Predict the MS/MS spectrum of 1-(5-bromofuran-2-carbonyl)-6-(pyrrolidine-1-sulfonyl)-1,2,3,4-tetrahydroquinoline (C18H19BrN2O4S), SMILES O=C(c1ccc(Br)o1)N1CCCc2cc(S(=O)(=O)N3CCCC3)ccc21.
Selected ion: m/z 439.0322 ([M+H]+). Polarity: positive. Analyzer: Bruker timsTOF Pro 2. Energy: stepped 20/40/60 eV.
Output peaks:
116.9344 26; 154.0654 42; 168.0809 88; 169.0882 87; 172.9236 762; 196.0752 36; 197.0836 59; 225.0783 51; 303.9979 999; 319.9918 161; 367.9598 682; 439.0331 275
Collision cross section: 191.9
